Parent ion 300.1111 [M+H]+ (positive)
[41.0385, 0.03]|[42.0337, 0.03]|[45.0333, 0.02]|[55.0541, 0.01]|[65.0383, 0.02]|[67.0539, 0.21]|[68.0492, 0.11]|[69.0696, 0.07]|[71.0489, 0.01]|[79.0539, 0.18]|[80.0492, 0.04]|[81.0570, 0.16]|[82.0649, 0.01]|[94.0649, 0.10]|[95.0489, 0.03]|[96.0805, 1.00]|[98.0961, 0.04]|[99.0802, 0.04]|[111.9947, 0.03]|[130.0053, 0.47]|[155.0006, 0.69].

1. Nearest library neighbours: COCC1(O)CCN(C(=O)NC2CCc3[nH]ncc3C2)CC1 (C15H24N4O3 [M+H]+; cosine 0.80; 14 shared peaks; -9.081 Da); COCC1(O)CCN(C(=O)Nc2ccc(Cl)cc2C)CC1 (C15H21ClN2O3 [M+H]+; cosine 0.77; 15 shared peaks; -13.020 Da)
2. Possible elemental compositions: C13H18ClN3O3 (+0.5 ppm), C12H10FN9 (-1.7 ppm), C11H22FNO3S2 (+4.4 ppm); 16 CHNOPSFCl formulas within 5 ppm
3. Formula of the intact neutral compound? C13H18ClN3O3
4. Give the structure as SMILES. COCC1(O)CCN(C(=O)Nc2ccc(Cl)cn2)CC1
5. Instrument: Orbitrap ID-X
6. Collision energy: 60% (normalized)
